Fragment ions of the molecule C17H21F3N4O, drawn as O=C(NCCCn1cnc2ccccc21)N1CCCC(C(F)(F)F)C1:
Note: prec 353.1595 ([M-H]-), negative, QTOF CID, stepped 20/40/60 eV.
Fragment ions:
small (up to 5%):
118.046; 200.083
medium (5 to 30%):
353.160
large (over 30%):
117.047; 293.141; 333.154
